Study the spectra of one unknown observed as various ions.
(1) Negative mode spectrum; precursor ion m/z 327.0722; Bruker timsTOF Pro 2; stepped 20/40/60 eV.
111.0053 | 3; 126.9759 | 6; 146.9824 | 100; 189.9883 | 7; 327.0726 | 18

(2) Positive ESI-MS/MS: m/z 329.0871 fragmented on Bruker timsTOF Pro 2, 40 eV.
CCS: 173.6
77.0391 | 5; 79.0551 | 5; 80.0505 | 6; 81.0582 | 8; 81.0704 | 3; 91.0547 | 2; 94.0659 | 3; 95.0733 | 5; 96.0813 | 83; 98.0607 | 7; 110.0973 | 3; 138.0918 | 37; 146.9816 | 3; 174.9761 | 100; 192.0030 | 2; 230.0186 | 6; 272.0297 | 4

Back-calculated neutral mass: 328.0795 from 327.0722 as [M-H]-, 328.0798 from 329.0871 as [M+H]+.
Question: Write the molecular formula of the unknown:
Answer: C15H15ClF2N2O2
Question: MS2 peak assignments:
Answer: from the [M-H]- precursor, 189.9883 C7H3ClF2NO-; 146.9824 C6H2ClF2-; 126.9759 C6HClF-
Question: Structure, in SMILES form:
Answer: Cc1noc(C)c1C(C)(C)NC(=O)c1ccc(Cl)c(F)c1F
